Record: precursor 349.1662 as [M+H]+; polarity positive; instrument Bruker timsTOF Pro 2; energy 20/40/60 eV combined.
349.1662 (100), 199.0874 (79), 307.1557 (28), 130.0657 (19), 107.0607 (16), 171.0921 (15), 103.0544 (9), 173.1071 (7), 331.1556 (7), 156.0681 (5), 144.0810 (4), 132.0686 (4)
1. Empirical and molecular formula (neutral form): C20H20N4O2
2. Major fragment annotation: 307.1557 C18H19N4O+, 199.0874 C12H11N2O+, 107.0607 C6H7N2+
3. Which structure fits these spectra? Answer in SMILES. CC(=O)Nc1ccc(NC(=O)c2ccc(-n3nc(C)cc3C)cc2)cc1
